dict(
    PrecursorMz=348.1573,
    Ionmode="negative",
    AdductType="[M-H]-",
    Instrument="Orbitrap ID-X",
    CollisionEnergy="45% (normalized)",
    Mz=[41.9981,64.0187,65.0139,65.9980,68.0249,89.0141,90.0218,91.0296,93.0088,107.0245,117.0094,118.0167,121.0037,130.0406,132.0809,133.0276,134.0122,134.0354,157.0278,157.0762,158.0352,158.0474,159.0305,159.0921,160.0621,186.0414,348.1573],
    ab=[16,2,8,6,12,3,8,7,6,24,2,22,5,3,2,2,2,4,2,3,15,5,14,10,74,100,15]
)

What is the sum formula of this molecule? C18H19N7O
Which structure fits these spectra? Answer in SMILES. O=C(Nc1ccc(-n2nccn2)nc1)N1CCC(c2cccnc2)CC1
